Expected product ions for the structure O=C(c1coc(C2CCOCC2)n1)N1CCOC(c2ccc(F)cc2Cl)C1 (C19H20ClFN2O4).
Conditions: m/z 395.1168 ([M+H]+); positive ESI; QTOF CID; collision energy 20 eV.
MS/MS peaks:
180.0661   8, 198.0486   21 [C10H10ClFN+],
223.1080   94 [C11H15N2O3+], 224.1033   18,
308.0848   3, 395.1174   100 [C19H21ClFN2O4+]
